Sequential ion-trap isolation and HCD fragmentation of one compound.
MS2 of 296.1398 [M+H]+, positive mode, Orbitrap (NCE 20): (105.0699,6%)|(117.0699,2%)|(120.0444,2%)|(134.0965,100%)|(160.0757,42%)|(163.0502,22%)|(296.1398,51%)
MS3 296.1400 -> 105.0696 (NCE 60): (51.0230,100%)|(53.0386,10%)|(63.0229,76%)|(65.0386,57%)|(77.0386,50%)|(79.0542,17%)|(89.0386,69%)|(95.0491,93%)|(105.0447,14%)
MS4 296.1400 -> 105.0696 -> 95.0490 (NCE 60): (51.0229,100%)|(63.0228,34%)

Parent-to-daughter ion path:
C17H18N3O2+ -(C9H9N3O2)-> C8H9+
Which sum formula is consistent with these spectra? C17H17N3O2
SMILES: NC(=O)c1ccc(NC(=O)N2CCc3ccccc3C2)cc1
